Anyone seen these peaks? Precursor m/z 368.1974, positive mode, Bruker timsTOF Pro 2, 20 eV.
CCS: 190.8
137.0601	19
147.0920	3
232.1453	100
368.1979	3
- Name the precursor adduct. [M+H]+
- Elemental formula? C21H25N3O3
- Which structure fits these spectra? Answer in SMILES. COc1cc(CN(C(=O)c2cc(N3CCCC3)ccn2)C2CC2)ccc1O
